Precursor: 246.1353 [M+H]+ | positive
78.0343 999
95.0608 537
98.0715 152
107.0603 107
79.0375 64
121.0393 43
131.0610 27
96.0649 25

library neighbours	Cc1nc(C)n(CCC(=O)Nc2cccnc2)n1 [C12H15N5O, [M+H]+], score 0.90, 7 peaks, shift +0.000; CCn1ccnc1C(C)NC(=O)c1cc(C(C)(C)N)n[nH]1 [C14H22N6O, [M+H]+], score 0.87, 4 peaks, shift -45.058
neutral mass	245.1277
candidate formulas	C12H15N5O (+1.5 ppm), C11H20ClN3O (-6.0 ppm), C7H15F4N5 (+6.8 ppm); 8 CHNOPSFCl formulas within 10 ppm
formula	C12H15N5O
precursor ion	C12H16N5O+
fragments	121.0393 C6H5N2O+, 107.0603 C6H7N2+, 98.0715 C4H8N3+, 95.0608 C5H7N2+, 78.0343 C5H4N+
smiles	Cc1nc(C)n(CCC(=O)Nc2ccccn2)n1
instrument	Bruker timsTOF Pro 2
collision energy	60 eV
ccs	154.4
